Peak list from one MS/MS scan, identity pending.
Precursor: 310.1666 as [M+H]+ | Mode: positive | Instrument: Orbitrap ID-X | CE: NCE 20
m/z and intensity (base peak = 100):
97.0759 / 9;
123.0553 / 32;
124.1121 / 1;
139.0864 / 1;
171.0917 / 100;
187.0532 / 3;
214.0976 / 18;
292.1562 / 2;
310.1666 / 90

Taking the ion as [M+H]+, the neutral mass is 310.1666 - 1.0073 = 309.1593 Da.
At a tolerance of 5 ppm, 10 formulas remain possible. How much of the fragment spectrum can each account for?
C17H19N5O +1.2 ppm, 98%
C14H20FN5O2 -2.5 ppm, 87%
C15H24N3O2P -4.2 ppm, 86%
Scoring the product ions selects C17H19N5O (mass error +1.2 ppm, RDBE 11).
Top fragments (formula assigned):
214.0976 C12H12N3O+, loss of C5H8N2
171.0917 C11H11N2+, loss of C6H9N3O
123.0553 C6H7N2O+, loss of C11H13N3
97.0759 C5H9N2+, loss of C12H11N3O
Fragments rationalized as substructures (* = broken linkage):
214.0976 *C(=O)NCCc1ccn(-c2ccccc2)n1
171.0917 *CCc1ccn(-c2ccccc2)n1
123.0553 *C(=O)c1cc(C)nn1C
97.0759 *c1cc(C)nn1C
We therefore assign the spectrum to Cc1cc(C(=O)NCCc2ccn(-c3ccccc3)n2)n(C)n1, a compound of formula C17H19N5O.
